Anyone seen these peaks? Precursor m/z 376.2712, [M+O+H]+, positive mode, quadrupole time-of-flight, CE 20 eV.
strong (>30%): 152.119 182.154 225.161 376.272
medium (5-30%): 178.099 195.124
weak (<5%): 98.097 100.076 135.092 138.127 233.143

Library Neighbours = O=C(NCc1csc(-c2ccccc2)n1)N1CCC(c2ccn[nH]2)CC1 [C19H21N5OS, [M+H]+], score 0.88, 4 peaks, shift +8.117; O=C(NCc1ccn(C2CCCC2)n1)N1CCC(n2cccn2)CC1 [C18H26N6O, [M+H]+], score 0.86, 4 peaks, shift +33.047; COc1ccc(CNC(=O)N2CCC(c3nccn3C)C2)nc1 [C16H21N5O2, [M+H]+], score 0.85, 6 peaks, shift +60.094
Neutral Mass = 359.2685
Candidate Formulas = C20H33N5O (+1.4 ppm), C20H41NS2 (+2.7 ppm), C15H33F4N5 (+5.0 ppm); 9 CHNOPSFCl formulas within 10 ppm
Formula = C20H33N5O
Fragments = 195.124 C9H15N4O+, 178.099 C9H12N3O+, 152.119 C8H14N3+, 135.092 C8H11N2+, 100.076 C5H10NO+
Smiles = O=C(NCC1CCCN1C1CCCCC1)N1CCCCC1c1cc[nH]n1
